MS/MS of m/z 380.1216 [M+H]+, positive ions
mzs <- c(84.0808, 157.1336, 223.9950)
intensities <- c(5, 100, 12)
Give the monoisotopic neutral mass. 379.1137
Which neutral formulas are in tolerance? C16H21N5O2S2 (+1.7 ppm), C13H19F6N3OS (-2.6 ppm), C15H17F4N3O4 (-3.2 ppm), C13H25ClF3N3S2 (+3.4 ppm); 65 CHNOPSFCl formulas within 5 ppm
What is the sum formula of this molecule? C16H21N5O2S2
Fragment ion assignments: 223.9950 C8H6N3OS2+; 157.1336 C8H17N2O+; 84.0808 C5H10N+
Substructure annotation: amide, urea, piperidine, thiophene
Best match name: 4-(N-methylacetamido)-N-[3-(3-methylthiophen-2-yl)-1,2,4-thiadiazol-5-yl]piperidine-1-carboxamide
SMILES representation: CC(=O)N(C)C1CCN(C(=O)Nc2nc(-c3sccc3C)ns2)CC1
Instrument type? Orbitrap ID-X
CE: NCE 20%
